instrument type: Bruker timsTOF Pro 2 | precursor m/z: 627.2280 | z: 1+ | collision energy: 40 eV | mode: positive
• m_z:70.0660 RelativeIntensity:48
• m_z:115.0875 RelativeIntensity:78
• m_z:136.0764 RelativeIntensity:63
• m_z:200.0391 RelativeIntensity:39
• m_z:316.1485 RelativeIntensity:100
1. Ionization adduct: [2M+H]+
2. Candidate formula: C13H19N3O4S
3. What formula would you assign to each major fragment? 136.0764 C8H10NO+, 115.0875 C5H11N2O+, 70.0660 C4H8N+
4. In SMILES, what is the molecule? O=C1CCC(NS(=O)(=O)N2CCCC2c2ccco2)CN1
